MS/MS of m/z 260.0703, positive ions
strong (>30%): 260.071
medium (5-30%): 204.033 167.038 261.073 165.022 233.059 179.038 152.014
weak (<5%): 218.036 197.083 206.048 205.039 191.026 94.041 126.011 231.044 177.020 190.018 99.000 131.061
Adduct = [M+H]+
Neutral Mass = 259.0625
Formula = C12H10ClN5
Groups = benzene ring, imidazole, aryl chloride
Smiles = Cn1c(-c2nccnc2N)nc2ccc(Cl)cc21
Instrument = Bruker timsTOF Pro 2
Collision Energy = stepped 20/40/60 eV
Ccs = 157.2
